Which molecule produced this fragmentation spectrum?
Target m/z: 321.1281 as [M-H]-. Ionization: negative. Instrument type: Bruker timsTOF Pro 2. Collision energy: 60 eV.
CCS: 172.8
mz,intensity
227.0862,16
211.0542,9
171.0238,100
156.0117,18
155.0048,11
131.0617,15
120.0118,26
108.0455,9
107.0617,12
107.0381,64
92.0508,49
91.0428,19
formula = C16H22N2O3S
smiles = CC(C)(C)NS(=O)(=O)c1ccccc1NC(=O)C1CC=CC1
